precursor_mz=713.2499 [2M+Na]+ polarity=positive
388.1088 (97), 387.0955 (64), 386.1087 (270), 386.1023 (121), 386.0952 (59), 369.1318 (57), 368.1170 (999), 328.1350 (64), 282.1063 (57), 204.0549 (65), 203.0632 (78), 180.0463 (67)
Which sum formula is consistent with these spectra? C18H17F2N3O2. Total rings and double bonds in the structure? 11. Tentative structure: CC(=O)Nc1ccc(F)c(C(=O)Nc2ccc(F)cc2NC2CC2)c1. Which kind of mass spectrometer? Bruker timsTOF Pro 2. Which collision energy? 60 eV. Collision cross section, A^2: 249.8.
